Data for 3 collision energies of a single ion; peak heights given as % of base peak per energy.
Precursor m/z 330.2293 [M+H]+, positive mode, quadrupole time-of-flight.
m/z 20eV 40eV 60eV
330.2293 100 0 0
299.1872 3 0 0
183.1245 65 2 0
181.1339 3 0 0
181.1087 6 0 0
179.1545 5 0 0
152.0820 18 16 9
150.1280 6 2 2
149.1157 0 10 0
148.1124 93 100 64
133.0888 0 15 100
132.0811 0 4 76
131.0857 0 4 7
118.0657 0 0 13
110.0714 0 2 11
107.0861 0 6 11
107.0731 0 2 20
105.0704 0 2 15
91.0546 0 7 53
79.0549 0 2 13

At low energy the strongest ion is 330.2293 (C18H28N5O+), but at high energy 133.0888 (C9H11N+) outgrows it.
Q: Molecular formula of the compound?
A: C18H27N5O
Q: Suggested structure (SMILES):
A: Cc1nc(C(C)C)ccc1CN(C)CC1OCCC1c1ncn[nH]1
